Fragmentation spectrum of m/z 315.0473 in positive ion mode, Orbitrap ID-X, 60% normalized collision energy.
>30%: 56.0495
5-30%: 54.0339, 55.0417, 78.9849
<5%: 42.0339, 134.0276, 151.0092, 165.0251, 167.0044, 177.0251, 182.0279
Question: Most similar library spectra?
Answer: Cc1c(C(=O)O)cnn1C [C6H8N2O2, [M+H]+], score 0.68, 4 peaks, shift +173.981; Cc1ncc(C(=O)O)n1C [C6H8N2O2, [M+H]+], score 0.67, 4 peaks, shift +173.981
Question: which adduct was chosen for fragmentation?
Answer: [M+H]+
Question: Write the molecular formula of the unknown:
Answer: C12H14N2O4S2
Question: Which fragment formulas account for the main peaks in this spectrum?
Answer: 165.0251 C8H7NOS+, 78.9849 CH3O2S+, 56.0495 C3H6N+, 55.0417 C3H5N+, 54.0339 C3H4N+
Question: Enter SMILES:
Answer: COc1cccc2sc(OC3CN(S(C)(=O)=O)C3)nc12
